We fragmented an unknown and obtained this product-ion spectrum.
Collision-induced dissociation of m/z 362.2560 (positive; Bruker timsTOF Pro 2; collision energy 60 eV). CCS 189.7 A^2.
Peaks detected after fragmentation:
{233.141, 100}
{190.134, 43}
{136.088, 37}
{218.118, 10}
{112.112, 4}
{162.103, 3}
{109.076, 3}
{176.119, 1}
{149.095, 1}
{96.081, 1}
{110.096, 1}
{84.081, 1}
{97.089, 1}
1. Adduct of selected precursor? [M+H]+
2. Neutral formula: C19H31N5O2
3. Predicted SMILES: CCc1cc(N2CCC(NC(=O)N3CCCC3C(C)(C)O)CC2)ncn1
